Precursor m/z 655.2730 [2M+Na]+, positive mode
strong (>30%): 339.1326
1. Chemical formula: C17H20N2O4
2. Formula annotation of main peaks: 339.1326 C17H20N2NaO4+
3. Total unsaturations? 9
4. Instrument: Bruker timsTOF Pro 2
5. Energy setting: 20 eV
6. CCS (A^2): 243.8
